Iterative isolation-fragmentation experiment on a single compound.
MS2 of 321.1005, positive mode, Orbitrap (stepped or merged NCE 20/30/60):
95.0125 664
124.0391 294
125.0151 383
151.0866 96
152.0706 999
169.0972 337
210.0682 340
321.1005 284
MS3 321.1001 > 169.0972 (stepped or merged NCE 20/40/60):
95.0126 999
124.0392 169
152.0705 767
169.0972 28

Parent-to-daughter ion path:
C16H18ClN2O3+ -(C8H5ClO)-> C8H13N2O2+
adduct: [M+H]+
formula: C16H17ClN2O3
smiles: O=C(Cc1ccc(Cl)cc1)NCCCNC(=O)c1ccco1
name: N-(3-{[(4-chlorophenyl)acetyl]amino}propyl)furan-2-carboxamide
